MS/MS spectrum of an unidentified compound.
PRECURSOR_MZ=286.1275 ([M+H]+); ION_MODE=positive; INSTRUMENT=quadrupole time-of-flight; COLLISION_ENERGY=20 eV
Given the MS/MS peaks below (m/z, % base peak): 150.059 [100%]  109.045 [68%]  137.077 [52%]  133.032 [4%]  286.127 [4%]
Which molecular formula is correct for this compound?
C14H20FNO2S
Proposed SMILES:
S1(=O)(=O)CCCC1CNC(CC)c1ccccc1F
